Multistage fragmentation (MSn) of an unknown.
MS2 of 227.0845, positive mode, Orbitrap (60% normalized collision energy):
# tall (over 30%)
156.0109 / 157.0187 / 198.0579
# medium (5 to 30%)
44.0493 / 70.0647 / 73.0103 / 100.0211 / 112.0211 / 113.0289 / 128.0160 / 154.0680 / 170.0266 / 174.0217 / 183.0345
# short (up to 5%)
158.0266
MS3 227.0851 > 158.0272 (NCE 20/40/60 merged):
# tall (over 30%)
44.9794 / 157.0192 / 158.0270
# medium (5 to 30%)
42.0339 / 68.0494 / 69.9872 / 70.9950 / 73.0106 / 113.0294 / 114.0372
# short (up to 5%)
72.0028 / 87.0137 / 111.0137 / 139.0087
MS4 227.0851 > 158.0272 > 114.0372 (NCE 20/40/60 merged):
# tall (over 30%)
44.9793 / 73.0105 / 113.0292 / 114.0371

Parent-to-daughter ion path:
C10H15N2O2S+ -(C4H7N)-> C6H8NO2S+ -(CO2)-> C5H8NS+
Adduct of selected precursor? [M+H]+. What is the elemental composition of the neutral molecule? C10H14N2O2S. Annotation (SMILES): Cc1nc(C2CCCNC2)sc1C(=O)O.
